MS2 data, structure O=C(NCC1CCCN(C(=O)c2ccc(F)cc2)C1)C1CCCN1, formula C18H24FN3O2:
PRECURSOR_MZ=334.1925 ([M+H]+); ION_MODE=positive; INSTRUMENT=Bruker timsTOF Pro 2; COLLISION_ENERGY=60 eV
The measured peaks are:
n|m/e|Abundance
1|70.0660|0.18
2|75.0234|0.02
3|95.0299|0.33
4|123.0252|1.00
Collision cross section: 176.2
